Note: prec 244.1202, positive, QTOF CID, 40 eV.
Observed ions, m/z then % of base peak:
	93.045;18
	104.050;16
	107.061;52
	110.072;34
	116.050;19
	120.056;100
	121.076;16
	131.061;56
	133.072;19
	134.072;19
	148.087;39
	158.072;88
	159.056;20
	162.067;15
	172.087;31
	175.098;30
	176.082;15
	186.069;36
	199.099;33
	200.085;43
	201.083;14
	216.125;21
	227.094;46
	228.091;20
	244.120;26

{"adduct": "[M+H]+", "neutral_mass": "243.1120", "neutral_losses": "H3N (ammonia) to 227.094; CO (carbon monoxide) to 216.125", "formula": "C12H13N5O", "groups": "pyrimidine", "smiles": "Cc1nc(O)c2c(n1)CN(c1ncncc1C)C2"}
